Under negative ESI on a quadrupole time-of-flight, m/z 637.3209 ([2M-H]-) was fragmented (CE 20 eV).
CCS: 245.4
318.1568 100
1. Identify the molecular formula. C15H21N5O3
2. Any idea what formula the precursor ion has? C30H41N10O6-
